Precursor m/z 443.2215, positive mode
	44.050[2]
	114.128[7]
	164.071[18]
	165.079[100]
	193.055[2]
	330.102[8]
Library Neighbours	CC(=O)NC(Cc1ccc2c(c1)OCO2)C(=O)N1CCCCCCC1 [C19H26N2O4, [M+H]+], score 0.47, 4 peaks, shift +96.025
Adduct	[M+H]+
Neutral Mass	442.2151
Formula	C22H30N6O2S
Precursor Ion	C22H31N6O2S+
Groups	secondary amine; aniline nitrogen; benzene ring; pyridine; imidazole
Smiles	CN(C)c1cc2c(cc1Sc1nc3c(N)nccc3n1CCNCC(C)(C)C)OCO2
Instrument	Orbitrap ID-X
Collision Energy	NCE 45%
